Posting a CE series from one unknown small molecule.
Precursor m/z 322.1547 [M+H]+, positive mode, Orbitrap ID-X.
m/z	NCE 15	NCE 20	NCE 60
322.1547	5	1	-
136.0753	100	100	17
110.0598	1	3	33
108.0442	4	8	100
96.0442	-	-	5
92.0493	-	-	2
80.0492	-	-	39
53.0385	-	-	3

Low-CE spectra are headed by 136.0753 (C8H10NO+); high-CE spectra are headed by 108.0442 (C6H6NO+).
{"fragments": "136.0753 C8H10NO+; 110.0598 C6H8NO+; 108.0442 C6H6NO+; 80.0492 C5H6N+", "formula": "C19H19N3O2", "name": "N-[(2-ETHOXYPYRIDIN-3-YL)METHYL]-N-METHYLQUINOLINE-2-CARBOXAMIDE", "smiles": "CCOc1ncccc1CN(C)C(=O)c1ccc2ccccc2n1"}
